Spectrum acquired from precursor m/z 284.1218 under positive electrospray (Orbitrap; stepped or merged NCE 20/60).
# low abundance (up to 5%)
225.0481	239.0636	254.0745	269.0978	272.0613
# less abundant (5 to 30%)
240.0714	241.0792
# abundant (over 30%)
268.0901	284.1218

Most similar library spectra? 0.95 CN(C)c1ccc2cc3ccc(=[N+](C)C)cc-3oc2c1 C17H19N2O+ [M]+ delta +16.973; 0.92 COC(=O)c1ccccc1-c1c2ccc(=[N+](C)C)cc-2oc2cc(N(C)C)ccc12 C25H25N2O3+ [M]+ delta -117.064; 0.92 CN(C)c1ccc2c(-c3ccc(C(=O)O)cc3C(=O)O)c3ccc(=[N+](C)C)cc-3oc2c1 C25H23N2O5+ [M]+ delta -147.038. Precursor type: [M]+. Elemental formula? C16H18N3S+. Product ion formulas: 269.0978 C15H15N3S+; 268.0901 C15H14N3S+; 241.0792 C14H13N2S+; 240.0714 C14H12N2S+. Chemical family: Organoheterocyclic compounds / Benzothiazines. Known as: 3-N,3-N,7-N,7-N-tetramethylphenothiazin-5-ium-3,7-diamine. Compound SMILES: CN(C)c1ccc2nc3ccc(=[N+](C)C)cc-3sc2c1.
